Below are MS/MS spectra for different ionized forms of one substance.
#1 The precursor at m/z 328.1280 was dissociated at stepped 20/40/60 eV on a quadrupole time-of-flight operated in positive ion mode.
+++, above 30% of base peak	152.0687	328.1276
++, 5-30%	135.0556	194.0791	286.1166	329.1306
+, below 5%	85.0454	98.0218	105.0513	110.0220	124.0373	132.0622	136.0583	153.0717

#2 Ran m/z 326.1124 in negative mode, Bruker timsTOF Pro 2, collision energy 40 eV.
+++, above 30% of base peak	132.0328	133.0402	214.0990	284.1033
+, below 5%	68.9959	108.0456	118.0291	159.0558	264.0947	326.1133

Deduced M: 327.1207 from 328.1280 as [M+H]+, 327.1197 from 326.1124 as [M-H]-.
1. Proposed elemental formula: C15H16F3N3O2
2. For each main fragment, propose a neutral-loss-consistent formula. from the [M-H]- precursor, 284.1033 C13H13F3N3O-, 214.0990 C12H12N3O-, 133.0402 C7H5N2O-, 132.0328 C7H4N2O-, 68.9959 CF3-
3. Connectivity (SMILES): CC(=O)N1CC(Nc2nc3ccccc3o2)CCC1C(F)(F)F
4. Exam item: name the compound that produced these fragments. 1-{5-[(1,3-benzoxazol-2-yl)amino]-2-(trifluoromethyl)piperidin-1-yl}ethan-1-one
